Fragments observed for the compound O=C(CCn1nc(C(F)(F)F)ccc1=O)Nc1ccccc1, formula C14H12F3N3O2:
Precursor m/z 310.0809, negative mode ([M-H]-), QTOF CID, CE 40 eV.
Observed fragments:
{"mass_to_charge": [87.004, 94.994, 115.000, 163.012], "i": [7, 6, 68, 100]}
